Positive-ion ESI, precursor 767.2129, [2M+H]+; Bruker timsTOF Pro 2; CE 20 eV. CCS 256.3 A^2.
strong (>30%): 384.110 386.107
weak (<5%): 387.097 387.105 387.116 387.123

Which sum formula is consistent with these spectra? C20H18ClN3O3
Formula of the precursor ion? C40H37Cl2N6O6+
Major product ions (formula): 384.110 C20H19ClN3O3+
